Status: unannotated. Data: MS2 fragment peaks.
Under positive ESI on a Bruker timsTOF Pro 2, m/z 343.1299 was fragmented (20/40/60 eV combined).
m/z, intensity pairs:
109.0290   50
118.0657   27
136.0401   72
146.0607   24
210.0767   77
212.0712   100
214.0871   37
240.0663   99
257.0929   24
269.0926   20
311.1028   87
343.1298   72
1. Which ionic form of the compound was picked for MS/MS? [M+H]+
2. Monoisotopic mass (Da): 342.1216
3. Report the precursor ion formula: C18H19N2O5+
4. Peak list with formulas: 311.1028 C17H15N2O4+, 240.0663 C14H10NO3+, 212.0712 C13H10NO2+
5. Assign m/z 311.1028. C17H15N2O4+
6. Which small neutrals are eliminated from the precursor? CH4O (methanol) to 311.1028
7. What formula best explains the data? C18H18N2O5
8. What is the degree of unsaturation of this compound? 11
9. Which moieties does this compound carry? ester; amide; lactam; methoxy; benzene ring; furan
10. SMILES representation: COC(=O)CCNC(=O)c1occc1CN1C(=O)Cc2ccccc21
11. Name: methyl 3-({3-[(2-oxo-2,3-dihydro-1H-indol-1-yl)methyl]furan-2-yl}formamido)propanoate
